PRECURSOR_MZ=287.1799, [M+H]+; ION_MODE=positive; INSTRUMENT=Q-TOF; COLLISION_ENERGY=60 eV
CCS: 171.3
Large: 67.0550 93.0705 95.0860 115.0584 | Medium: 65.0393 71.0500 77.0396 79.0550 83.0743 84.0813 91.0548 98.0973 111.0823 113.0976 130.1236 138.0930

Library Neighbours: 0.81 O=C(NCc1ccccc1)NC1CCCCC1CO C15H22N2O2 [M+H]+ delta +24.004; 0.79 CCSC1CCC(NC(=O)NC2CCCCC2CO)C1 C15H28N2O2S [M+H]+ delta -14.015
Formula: C14H26N2O2S
Fragments: 130.1236 C7H16NO+; 115.0584 C6H11S+; 113.0976 C7H13O+; 95.0860 C7H11+; 93.0705 C7H9+; 79.0550 C6H7+; 71.0500 C4H7O+; 67.0550 C5H7+
Smiles: CSC1CCC(NC(=O)NCCC2CCCCO2)C1
